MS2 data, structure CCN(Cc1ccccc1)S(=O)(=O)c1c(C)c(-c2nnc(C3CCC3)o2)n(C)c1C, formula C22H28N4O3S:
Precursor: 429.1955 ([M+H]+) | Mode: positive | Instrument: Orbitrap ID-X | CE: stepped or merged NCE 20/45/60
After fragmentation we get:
| m/z | rel. int. | ion |
|---|---|---|
| 91.054 | 25 | C7H7+ |
| 150.055 | 15 |  |
| 152.071 | 7 |  |
| 195.022 | 5 |  |
| 198.022 | 22 |  |
| 202.097 | 5 | C11H12N3O+ |
| 203.105 | 10 |  |
| 218.093 | 6 |  |
| 230.129 | 6 | C13H16N3O+ |
| 231.137 | 6 |  |
| 246.124 | 18 |  |
| 264.080 | 5 | C12H14N3O2S+ |
| 276.081 | 6 |  |
| 294.091 | 5 |  |
| 333.127 | 18 |  |
| 429.195 | 100 | C22H29N4O3S+ |
